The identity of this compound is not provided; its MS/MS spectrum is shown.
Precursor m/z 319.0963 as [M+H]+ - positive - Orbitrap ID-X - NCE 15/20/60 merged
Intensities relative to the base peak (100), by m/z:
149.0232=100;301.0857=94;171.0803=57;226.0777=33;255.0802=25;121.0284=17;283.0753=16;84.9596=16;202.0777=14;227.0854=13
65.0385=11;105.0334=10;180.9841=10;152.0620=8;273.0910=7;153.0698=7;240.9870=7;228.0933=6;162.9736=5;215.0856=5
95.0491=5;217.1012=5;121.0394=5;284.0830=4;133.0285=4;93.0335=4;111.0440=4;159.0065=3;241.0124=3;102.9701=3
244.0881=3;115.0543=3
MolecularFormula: C20H14O4
Any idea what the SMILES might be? c1(O)ccc(C(=O)c2ccccc2C(=O)O)cc1-c1ccccc1
Substance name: Fendizoic acid
